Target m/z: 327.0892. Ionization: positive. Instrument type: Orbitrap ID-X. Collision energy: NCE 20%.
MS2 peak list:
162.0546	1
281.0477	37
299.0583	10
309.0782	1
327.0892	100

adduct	[M+H]+
formula	C18H15ClN2O2
neutral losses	C2H4 (ethylene) to 299.0583, C2H6O (ethanol) to 281.0477
rdbe	12
smiles	CCOC(=O)c1cn(-c2ccc(Cl)cc2)nc1-c1ccccc1
